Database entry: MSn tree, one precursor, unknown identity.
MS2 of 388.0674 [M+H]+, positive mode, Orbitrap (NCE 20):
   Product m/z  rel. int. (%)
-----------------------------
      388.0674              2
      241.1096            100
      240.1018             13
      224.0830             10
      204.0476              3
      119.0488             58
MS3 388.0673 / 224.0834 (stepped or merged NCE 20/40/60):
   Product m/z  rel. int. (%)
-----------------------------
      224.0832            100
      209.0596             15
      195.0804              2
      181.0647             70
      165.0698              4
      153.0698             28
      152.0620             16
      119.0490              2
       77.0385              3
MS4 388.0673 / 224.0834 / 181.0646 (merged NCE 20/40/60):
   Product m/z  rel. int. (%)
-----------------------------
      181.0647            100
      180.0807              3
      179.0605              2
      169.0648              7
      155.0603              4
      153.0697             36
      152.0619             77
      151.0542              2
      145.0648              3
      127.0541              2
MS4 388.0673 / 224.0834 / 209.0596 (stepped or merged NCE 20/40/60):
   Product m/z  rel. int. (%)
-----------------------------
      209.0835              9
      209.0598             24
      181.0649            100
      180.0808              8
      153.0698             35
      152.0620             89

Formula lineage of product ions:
C19H18NO4S2+, minus C4H6NO2S2 gives C15H12O2+, minus C2H3O gives C13H9O+
C19H18NO4S2+, minus C4H6NO2S2 gives C15H12O2+, minus CH3 gives C14H9O2+
formula	C19H17NO4S2
smiles	COc1ccc(N(C(=O)c2ccccc2C)S(=O)(=O)c2cccs2)cc1
